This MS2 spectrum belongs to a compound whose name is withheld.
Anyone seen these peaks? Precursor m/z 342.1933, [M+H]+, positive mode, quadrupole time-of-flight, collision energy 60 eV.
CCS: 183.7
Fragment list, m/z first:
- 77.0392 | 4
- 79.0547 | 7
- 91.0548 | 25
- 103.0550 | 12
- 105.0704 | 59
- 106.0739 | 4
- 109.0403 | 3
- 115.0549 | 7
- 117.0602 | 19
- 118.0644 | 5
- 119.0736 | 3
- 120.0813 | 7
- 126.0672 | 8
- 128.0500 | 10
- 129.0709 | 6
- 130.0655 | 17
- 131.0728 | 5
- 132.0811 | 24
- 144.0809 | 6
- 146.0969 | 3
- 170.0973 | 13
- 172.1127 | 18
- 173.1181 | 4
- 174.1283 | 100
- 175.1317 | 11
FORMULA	C18H23N5O2
SMILES	Cn1ccnc(NC(=O)NC(CN2CCCC2)c2ccccc2)c1=O
NAME	3-(4-methyl-3-oxo-3,4-dihydropyrazin-2-yl)-1-[1-phenyl-2-(pyrrolidin-1-yl)ethyl]urea
